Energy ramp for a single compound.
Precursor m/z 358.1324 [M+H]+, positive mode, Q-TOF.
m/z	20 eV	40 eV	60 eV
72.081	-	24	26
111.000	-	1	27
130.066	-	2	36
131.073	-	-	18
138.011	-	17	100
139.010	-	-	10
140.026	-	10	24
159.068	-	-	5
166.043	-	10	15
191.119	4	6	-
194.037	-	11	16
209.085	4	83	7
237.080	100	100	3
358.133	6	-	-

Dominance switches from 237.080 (C12H14ClN2O+) to 138.011 (C7H5ClN+) across the collision energy range.
- Assigned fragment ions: 237.080 C12H14ClN2O+; 209.085 C11H14ClN2+; 194.037 C10H9ClNO+; 166.043 C9H9ClN+; 140.026 C7H7ClN+; 138.011 C7H5ClN+; 131.073 C9H9N+; 130.066 C9H8N+
- Formula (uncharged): C19H20ClN3O2
- Which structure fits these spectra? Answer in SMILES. CN(CC(=O)Nc1ccccc1)C1CCN(c2ccccc2Cl)C1=O
